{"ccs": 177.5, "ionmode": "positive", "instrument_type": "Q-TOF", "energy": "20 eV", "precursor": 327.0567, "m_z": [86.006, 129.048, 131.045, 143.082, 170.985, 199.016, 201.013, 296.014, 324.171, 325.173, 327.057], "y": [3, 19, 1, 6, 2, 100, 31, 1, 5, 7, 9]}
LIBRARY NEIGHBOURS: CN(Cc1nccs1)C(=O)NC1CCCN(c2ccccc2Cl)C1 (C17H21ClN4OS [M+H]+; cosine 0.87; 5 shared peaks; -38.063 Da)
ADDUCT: [M+H]+
FORMULA: C14H15ClN2O3S
SMILES: CCOc1cc(C(=O)N(C)Cc2nccs2)cc(Cl)c1O
NAME: 3-chloro-5-ethoxy-4-hydroxy-N-methyl-N-[(1,3-thiazol-2-yl)methyl]benzamide
